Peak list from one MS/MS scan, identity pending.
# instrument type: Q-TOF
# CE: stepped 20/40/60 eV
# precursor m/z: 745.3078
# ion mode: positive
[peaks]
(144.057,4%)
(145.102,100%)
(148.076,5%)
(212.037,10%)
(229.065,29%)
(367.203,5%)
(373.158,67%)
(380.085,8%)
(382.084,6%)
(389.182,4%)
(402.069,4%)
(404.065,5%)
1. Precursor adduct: [2M+H]+
2. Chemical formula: C20H24N2O3S
3. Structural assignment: Cc1cc(S(N)(=O)=O)cc(C(=O)NC2CC(C)(C)c3ccccc32)c1C
